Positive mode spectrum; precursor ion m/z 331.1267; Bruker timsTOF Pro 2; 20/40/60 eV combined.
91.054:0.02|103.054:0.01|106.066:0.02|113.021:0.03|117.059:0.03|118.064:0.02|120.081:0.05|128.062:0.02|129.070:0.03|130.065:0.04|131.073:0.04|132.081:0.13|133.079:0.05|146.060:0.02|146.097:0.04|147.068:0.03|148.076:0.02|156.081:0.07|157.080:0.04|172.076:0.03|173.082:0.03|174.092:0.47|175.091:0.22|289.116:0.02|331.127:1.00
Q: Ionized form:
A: [M+H]+
Q: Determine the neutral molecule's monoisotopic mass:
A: 330.1191
Q: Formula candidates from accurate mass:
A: C15H17F3N2O3 (+0.9 ppm), C21H18N2S (+1.1 ppm), C12H18N4O7 (+5.7 ppm), C23H16F2 (-7.8 ppm); 66 CHNOPSFCl formulas within 10 ppm
Q: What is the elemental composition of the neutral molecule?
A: C15H17F3N2O3
Q: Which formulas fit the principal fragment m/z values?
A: 173.082 C11H11NO+; 132.081 C9H10N+; 131.073 C9H9N+; 130.065 C9H8N+; 120.081 C8H10N+
Q: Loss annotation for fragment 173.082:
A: C4H7F3NO2
Q: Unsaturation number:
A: 7
Q: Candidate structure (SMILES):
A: CC(NC(=O)COCC(F)(F)F)c1ccc2c(c1)CCC(=O)N2
